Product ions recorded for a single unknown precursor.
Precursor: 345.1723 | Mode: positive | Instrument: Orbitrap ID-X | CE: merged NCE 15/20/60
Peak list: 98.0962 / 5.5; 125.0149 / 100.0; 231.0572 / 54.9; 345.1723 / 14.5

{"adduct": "[M+H]+", "neutral_mass": "344.1655", "precursor_ion": "C20H26ClN2O+", "fragments": "231.0572 C14H12ClO+, 125.0149 C7H6Cl+, 98.0962 C6H12N+", "diagnostic_ions": "125.0149 = chlorobenzyl", "formula": "C20H25ClN2O", "rdbe": "9", "groups": "secondary amine, benzene ring, piperidine, aryl chloride", "smiles": "c1cc(OCc2ccccc2Cl)ccc1CNCC1CCNCC1"}
